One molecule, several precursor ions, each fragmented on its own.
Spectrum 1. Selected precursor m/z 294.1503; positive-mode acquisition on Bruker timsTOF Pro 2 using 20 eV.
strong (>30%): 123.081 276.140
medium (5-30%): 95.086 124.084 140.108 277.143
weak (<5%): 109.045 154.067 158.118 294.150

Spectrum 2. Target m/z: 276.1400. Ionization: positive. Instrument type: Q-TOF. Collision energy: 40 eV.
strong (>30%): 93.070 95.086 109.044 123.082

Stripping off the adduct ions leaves 293.1430 from 294.1503 as [M+H]+; 293.1433 from 276.1400 as [M+H-H2O]+.
Formula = C16H20FNO3
Fragments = from the [M+H-H2O]+ precursor, 109.044 C7H6F+, 95.086 C7H11+, 93.070 C7H9+
Smiles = O=C(Cc1ccc(F)cc1)NC1CCCCCC1C(=O)O
